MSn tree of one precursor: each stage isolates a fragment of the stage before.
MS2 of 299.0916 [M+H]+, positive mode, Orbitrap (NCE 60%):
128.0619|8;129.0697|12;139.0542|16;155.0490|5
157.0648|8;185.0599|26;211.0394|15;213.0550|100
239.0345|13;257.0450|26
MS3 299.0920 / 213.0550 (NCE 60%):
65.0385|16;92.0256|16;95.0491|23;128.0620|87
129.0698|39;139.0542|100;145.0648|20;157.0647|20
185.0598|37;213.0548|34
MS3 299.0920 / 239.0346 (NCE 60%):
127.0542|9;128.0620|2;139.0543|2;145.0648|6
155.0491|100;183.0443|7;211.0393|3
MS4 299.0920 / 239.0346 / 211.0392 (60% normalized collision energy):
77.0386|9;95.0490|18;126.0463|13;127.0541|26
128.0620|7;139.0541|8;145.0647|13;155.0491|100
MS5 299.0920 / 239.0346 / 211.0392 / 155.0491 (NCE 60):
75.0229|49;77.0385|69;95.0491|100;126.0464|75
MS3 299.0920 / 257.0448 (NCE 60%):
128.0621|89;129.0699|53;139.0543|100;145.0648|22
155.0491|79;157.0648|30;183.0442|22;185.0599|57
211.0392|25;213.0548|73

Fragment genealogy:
C17H15O5+, minus C4H6O2 gives C13H9O3+
C17H15O5+, minus C3H8O gives C14H7O4+, minus CO gives C13H7O3+, minus C2O2 gives C11H7O+
C17H15O5+, minus C3H6 gives C14H9O5+
formula: C17H14O5
smiles: CC(C)Oc1ccc2c(=O)c3cc(C(=O)O)ccc3oc2c1
